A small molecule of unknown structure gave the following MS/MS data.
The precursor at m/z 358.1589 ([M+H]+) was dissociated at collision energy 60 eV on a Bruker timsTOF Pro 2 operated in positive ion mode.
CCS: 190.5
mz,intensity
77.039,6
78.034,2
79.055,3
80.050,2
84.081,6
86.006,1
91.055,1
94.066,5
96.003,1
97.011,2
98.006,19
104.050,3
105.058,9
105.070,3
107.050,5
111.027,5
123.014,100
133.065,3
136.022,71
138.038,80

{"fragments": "138.038 C7H8NS+, 136.022 C7H6NS+, 123.014 C6H5NS+, 98.006 C4H4NS+, 84.081 C5H10N+", "formula": "C19H23N3O2S", "groups": "urea, benzene ring, piperidine, thiazole", "smiles": "s1ccnc1C(NC(=O)N1CCC(Oc2ccccc2)CC1)C1CC1"}
